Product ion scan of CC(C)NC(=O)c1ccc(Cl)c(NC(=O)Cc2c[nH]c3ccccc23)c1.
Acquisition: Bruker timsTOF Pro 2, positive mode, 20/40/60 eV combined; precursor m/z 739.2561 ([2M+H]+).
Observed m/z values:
130.0654 381
213.0782 40
275.0817 130
370.1314 999
CCS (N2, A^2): 263.1
